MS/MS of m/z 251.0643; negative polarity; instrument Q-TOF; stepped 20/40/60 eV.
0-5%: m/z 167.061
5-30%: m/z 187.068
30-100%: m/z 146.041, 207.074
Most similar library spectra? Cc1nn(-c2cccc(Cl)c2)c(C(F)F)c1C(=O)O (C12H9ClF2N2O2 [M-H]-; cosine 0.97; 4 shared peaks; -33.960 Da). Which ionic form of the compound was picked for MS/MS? [M-H]-. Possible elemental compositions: C12H10F2N2O2 (+2.2 ppm), C17H13Cl (+4.0 ppm), C11H15ClF2O2 (-5.1 ppm), C9H17ClN2O2S (+6.5 ppm); 20 CHNOPSFCl formulas within 10 ppm. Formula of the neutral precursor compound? C12H10F2N2O2. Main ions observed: 207.074 C11H9F2N2-; 187.068 C11H8FN2-; 167.061 C11H7N2-. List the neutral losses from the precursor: CO2 (carbon dioxide) to 207.074. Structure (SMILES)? Cc1nn(-c2ccccc2)c(C(F)F)c1C(=O)O.
